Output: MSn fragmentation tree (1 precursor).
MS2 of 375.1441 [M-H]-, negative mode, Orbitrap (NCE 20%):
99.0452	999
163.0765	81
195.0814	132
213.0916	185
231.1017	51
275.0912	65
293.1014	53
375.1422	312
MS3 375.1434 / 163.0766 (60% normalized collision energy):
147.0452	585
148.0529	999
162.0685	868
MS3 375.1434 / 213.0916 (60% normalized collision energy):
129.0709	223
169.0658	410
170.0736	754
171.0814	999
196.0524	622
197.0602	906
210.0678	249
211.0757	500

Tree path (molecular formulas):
C20H23O7-, minus C6H10O5 gives C14H13O2-
Question: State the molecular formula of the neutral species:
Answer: C20H24O7
Question: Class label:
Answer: Lipids and lipid-like molecules > Fatty Acyls > Fatty acid esters
Question: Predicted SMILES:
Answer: C=C1C(=O)CC2OC2(C)CC2OC(=O)C(=C)C2C(O)C1OC(=O)C(C)=CC
